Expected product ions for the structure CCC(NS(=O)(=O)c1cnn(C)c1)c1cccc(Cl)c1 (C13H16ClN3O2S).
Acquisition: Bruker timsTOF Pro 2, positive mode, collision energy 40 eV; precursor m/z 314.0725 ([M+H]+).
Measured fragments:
# DOMINANT, over 30%
83.0603 162.0337
# INTERMEDIATE, 5 to 30%
79.9800 125.0155 145.0070
# MINOR, up to 5%
81.0448 82.0524
Collision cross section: 166.3
